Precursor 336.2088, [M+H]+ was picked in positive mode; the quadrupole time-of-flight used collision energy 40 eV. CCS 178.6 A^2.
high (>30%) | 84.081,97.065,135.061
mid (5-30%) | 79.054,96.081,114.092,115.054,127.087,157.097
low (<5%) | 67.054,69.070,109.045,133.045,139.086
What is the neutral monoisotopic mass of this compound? 335.2009
What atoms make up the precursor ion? C18H27FN3O2+
Which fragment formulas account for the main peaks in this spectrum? 135.061 C9H8F+, 127.087 C6H11N2O+, 114.092 C6H12NO+, 97.065 C6H9O+, 84.081 C5H10N+
State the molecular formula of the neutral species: C18H26FN3O2
Double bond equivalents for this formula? 7
What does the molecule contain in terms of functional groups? tertiary amine; urea; benzene ring; aryl fluoride
Resolved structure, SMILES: c1cc2c(cc1F)C(NC(=O)NCC1(N(C)C)CCOCC1)CC2
